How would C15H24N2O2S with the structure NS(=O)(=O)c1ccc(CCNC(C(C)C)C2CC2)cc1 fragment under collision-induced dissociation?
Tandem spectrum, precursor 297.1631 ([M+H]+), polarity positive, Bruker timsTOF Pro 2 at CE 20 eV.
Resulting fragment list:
201.070	100
97.102	84
184.043	81
297.164	55
213.070	21
69.070	9
203.066	6
167.016	6
107.050	6
186.040	3
155.017	3
